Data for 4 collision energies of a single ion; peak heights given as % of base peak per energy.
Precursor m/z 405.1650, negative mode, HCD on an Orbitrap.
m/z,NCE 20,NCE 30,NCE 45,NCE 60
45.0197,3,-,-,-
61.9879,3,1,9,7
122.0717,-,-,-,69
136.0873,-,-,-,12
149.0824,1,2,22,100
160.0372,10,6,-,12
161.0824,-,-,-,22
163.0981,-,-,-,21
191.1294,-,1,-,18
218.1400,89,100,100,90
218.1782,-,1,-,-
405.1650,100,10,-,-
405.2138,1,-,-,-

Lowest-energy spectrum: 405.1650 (C19H20F3N6O-) on top. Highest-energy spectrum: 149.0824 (C7H9N4-) on top.
{"adduct": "[M-H]-", "formula": "C19H21F3N6O", "smiles": "CC1CN=C2C=C(N3CCN(C(=O)Nc4ccc(C(F)(F)F)cc4)CC3)N=CN21", "name": "4-{3-METHYL-2H,3H-IMIDAZO[1,2-C]PYRIMIDIN-7-YL}-N-[4-(TRIFLUOROMETHYL)PHENYL]PIPERAZINE-1-CARBOXAMIDE"}
